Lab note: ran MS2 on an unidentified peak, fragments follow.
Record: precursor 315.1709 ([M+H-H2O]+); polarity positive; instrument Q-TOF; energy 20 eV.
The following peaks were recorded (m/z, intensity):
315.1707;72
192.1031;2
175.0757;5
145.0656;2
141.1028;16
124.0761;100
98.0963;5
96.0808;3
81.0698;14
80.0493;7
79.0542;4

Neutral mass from [M+H-H2O]+: 315.1709 + 17.0033 = 332.1742 Da.
Formula: C18H24N2O4, +1.7 ppm, RDBE 8 (one of 35 candidates at 10 ppm).
Explaining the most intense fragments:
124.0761 C7H10NO+, loss of C11H13NO2
98.0963 C6H12N+, loss of C12H11NO3
96.0808 C6H10N+, loss of C12H13NO3
81.0698 C6H9+, loss of C12H14N2O3
79.0542 C6H7+, loss of C12H16N2O3
Substructure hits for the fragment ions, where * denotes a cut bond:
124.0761 *NC(=O)CC1(*)CCCC1
81.0698 *CC1(*)CCCC1
79.0542 *CC1(*)CCCC1
Everything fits CCC(=O)Nc1ccc(NC(=O)CC2(C(=O)O)CCCC2)cc1C, a C18H24N2O4 molecule.
